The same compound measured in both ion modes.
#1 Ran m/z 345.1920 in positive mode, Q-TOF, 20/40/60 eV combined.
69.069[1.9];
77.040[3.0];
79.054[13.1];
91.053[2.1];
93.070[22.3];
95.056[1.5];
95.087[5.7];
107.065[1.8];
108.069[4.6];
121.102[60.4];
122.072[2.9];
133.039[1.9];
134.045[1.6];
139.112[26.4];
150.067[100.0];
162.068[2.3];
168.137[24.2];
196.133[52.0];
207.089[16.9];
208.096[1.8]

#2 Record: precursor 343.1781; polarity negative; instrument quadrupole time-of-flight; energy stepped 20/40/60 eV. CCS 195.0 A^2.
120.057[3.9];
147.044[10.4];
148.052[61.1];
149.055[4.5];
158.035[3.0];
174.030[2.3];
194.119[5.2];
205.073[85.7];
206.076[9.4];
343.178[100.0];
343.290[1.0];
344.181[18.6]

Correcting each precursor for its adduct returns 344.1847 from 345.1920 as [M+H]+, 344.1854 from 343.1781 as [M-H]-.
Formula	C18H24N4O3
Fragments	from the [M-H]- precursor, 205.073 C9H9N4O2-; 194.119 C11H16NO2-; 148.052 C7H6N3O-; 120.057 C6H6N3-
Smiles	O=C(CCC1CCCCC1)NCC(=O)Nc1ccc2[nH]c(=O)[nH]c2c1
